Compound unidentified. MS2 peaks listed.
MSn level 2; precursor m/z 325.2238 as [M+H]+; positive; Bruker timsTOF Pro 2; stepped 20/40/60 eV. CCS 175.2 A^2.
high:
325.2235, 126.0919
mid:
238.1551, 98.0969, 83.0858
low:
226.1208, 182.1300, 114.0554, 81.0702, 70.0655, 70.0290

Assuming [M+H]+, subtracting the adduct gives 325.2238 - 1.0073 = 324.2165 Da for the neutral.
formula_candidates=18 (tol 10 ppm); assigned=C16H28N4O3; error=+1.2 ppm; rdbe=5
Proposed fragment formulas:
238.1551 C12H20N3O2+, loss of morpholine (C4H9NO)
126.0919 C7H12NO+, loss of C9H17N3O2
114.0554 C5H8NO2+, loss of C11H21N3O
98.0969 C6H12N+, loss of C10H17N3O3
83.0858 C6H11+, loss of C10H18N4O3
Which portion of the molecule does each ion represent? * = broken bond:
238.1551 *C(=O)N1CCN(C(=O)N2CCCCCC2)CC1
126.0919 *C(=O)N1CCCCCC1
114.0554 *C(=O)N1CCOCC1
98.0969 *N1CCCCCC1
Final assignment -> 1-{[4-(4-morpholinylcarbonyl)-1-piperazinyl]carbonyl}azepane, C16H28N4O3, O=C(N1CCCCCC1)N1CCN(C(=O)N2CCOCC2)CC1
